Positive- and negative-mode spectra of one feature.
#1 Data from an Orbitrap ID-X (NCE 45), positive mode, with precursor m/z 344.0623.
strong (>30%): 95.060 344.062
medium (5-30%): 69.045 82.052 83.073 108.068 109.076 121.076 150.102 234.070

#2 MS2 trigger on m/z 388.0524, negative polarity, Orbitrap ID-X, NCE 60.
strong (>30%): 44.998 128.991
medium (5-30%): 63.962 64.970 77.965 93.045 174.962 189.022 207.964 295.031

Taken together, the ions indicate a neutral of 343.0550 from 344.0623 as [M+H]+; 343.0542 from 388.0524 as [M+HCOO]-.
State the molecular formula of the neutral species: C14H15ClFN3O2S
Interpreted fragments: from the [M+H]+ precursor, 150.102 C8H12N3+; 121.076 C7H9N2+; 95.060 C5H7N2+; 83.073 C5H9N+; 69.045 C3H5N2+
Identify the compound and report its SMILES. c1c[nH]c(C2CCCN(S(=O)(=O)c3cc(Cl)ccc3F)C2)n1
